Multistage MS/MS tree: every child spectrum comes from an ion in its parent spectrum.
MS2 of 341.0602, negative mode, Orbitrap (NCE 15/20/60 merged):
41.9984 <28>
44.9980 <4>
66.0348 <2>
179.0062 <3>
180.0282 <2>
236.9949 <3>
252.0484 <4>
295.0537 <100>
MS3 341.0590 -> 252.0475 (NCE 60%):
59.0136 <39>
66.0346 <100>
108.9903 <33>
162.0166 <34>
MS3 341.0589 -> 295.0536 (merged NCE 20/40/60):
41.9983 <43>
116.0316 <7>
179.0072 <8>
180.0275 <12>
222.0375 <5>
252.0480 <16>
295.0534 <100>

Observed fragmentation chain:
C11H12F3N2O7- -(C2H3NO3)-> C9H9F3NO4-
C11H12F3N2O7- -(CH2O2)-> C10H10F3N2O5-
1. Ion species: [M+HCOO]-
2. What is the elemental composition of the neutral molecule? C10H11F3N2O5
3. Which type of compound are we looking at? Pyrimidine 2-deoxyribonucleosides
4. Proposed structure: O=c1[nH]c(=O)n(C2CC(O)C(CO)O2)cc1C(F)(F)F
5. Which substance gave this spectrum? Trifluridine
